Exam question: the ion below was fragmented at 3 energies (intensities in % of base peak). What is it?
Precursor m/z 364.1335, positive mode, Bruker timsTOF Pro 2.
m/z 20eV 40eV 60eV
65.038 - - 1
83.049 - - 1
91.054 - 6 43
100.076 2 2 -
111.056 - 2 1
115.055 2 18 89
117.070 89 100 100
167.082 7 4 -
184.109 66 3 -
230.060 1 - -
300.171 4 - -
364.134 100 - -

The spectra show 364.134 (C17H22N3O4S+) as the strongest signal at low energy, with 117.070 (C9H9+) taking its place at high energy.
Determine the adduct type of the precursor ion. [M+H]+
MS2 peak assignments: 184.109 C8H14N3O2+, 117.070 C9H9+, 115.055 C9H7+, 91.054 C7H7+
So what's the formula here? C17H21N3O4S
What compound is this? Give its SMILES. Cc1noc(C2CCC(CNS(=O)(=O)C3Cc4ccccc4C3)O2)n1
Substance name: N-{[(2R,5S)-5-(3-methyl-1,2,4-oxadiazol-5-yl)oxolan-2-yl]methyl}-2,3-dihydro-1H-indene-2-sulfonamide
